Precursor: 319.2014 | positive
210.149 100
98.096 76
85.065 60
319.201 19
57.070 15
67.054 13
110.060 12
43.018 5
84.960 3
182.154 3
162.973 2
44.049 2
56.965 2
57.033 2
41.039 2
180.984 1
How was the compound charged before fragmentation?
[M+H]+
Formula:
C18H26N2O3
What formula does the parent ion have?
C18H27N2O3+
Determine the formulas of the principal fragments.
210.149 C12H20NO2+, 98.096 C6H12N+, 85.065 C5H9O+, 67.054 C5H7+, 57.070 C4H9+
Any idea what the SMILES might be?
Cc1cnccc1OCC1CCN(C(=O)C2CCCCO2)CC1
Which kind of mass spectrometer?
Orbitrap ID-X, MSn scans merged into one pseudo-MS2
Energy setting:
stepped or merged NCE 15/20/40/60
